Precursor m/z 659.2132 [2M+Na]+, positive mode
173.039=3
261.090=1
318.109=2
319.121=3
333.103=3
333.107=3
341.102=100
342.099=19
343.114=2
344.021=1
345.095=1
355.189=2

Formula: C18H14N4O2
Precursor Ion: C36H28N8NaO4+
Rdbe: 14
Groups: amide; benzene ring; indole
Smiles: Cc1cc2cc(NC(=O)c3n[nH]c(=O)c4ccccc34)ccc2[nH]1
Instrument: Bruker timsTOF Pro 2
Collision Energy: 40 eV
Ccs: 246.2
